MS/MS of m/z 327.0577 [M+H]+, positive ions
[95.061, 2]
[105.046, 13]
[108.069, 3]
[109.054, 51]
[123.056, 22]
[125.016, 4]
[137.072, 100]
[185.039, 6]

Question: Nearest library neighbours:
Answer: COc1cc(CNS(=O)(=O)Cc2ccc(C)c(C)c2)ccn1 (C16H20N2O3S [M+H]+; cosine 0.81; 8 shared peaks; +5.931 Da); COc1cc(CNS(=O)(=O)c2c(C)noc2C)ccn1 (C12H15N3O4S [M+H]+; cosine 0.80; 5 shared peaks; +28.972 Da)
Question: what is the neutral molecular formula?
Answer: C14H15ClN2O3S
Question: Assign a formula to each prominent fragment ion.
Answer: 137.072 C7H9N2O+, 123.056 C6H7N2O+, 105.046 C6H5N2+
Question: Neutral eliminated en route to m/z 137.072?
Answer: C7H7ClO2S
Question: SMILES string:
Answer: COc1cc(CNS(=O)(=O)Cc2ccccc2Cl)ccn1
Question: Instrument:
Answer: Bruker timsTOF Pro 2
Question: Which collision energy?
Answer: 40 eV
